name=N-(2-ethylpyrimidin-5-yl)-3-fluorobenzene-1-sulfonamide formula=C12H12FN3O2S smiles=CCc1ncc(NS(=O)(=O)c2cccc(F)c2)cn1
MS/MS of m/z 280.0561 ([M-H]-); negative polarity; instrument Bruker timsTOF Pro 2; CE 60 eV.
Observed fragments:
75.0243,8 91.0194,2 95.0308,37
95.0617,7 105.0337,8 107.0495,100
111.0251,7 120.0564,4 122.0724,75
134.0408,4 158.9922,3 199.0552,4
CCS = 159.7
